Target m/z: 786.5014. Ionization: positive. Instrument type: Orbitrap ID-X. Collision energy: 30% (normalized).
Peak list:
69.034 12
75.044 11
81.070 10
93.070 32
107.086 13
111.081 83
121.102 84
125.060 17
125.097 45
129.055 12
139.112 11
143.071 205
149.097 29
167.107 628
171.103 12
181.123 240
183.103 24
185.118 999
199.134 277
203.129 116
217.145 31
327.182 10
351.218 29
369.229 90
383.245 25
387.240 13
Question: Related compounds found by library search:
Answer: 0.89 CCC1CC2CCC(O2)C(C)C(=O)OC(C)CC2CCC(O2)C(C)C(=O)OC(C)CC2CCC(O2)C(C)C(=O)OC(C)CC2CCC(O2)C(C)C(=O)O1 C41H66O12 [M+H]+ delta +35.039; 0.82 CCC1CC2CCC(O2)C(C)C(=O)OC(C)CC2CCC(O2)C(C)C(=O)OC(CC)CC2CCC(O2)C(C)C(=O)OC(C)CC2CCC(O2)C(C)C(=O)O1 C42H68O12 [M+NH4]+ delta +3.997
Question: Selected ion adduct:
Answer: [M+NH4]+
Question: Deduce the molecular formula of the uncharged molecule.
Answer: C41H68O13
Question: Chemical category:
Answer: Organic acids and derivatives > Carboxylic acids and derivatives > Tetracarboxylic acids and derivatives
Question: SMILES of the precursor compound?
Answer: CCC(O)CC1CCC(C(C)C(=O)OC(C)CC2CCC(C(C)C(=O)OC(C)CC3CCC(C(C)C(=O)OC(C)CC4CCC(C(C)C(=O)O)O4)O3)O2)O1
